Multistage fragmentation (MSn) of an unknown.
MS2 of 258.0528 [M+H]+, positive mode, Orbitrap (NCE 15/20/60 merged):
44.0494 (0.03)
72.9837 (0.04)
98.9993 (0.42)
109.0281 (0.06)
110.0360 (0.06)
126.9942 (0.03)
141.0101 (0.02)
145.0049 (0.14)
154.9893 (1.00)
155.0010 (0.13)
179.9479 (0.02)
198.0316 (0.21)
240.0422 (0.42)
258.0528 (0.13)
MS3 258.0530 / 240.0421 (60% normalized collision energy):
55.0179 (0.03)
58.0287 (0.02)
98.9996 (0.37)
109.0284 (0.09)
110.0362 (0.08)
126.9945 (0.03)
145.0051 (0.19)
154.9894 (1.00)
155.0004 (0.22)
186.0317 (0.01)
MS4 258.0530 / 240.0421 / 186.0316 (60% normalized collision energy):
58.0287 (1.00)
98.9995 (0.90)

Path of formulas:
C11H13ClNO4+, minus H2O gives C11H11ClNO3+, minus C3H2O gives C8H9ClNO2+
Question: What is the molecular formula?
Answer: C11H12ClNO4
Question: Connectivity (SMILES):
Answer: CN(CCC(=O)O)C(=O)c1cc(O)ccc1Cl
